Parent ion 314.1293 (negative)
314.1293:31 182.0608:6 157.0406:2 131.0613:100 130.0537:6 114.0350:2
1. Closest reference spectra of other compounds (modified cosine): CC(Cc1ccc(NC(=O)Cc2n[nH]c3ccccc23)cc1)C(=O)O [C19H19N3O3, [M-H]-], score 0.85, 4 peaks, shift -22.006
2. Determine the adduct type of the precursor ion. [M-H]-
3. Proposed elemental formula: C20H17N3O
4. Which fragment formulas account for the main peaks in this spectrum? 182.0608 C12H8NO-, 131.0613 C8H7N2-, 130.0537 C8H6N2-
5. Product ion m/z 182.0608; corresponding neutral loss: C8H8N2
6. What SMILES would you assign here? c1cc(CCC(=O)Nc2cccc3cc[nH]c23)nc2ccccc12
7. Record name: N-(1H-indol-7-yl)-3-(quinolin-2-yl)propanamide
8. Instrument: Orbitrap ID-X, MSn scans merged into one pseudo-MS2
9. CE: merged NCE 20/30/40/60
